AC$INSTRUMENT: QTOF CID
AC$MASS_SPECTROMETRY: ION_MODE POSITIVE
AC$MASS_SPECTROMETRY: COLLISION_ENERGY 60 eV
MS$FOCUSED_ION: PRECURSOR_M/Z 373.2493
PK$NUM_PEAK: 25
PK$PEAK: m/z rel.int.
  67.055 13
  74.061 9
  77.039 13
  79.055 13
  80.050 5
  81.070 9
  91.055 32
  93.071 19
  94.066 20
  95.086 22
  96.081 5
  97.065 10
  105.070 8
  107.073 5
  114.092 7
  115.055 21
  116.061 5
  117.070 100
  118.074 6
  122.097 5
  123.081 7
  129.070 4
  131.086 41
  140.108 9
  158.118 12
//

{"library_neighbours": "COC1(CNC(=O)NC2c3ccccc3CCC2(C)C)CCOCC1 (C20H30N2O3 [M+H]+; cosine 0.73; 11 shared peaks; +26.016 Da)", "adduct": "[M+H]+", "neutral_mass": "372.2413", "candidate_formulas": "C19H33FN2O4 (-1.1 ppm), C22H32N2O3 (+2.0 ppm), C21H37ClO3 (-3.0 ppm), C16H34F2N2O5 (-4.2 ppm); 30 CHNOPSFCl formulas within 10 ppm", "formula": "C22H32N2O3", "fragments": "131.086 C10H11+; 117.070 C9H9+; 91.055 C7H7+", "groups": "urea; benzene ring", "smiles": "C1COC2(CCOC2)CC1NC(=O)NCC1CC(C(C)C)c2ccccc21"}
